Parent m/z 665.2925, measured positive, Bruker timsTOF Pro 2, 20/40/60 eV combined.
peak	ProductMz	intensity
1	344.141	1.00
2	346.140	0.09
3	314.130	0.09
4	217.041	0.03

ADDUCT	[2M+Na]+
NEUTRAL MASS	321.1511
FORMULA	C16H23N3O2S
FRAGMENTS	314.130 C15H21N3NaOS+; 217.041 C9H10N2NaOS+
GROUPS	urea, piperidine, thiazole
SMILES	O1CCC12CCN(C(=O)NC(c1ncc(C)s1)C1CC1)CC2
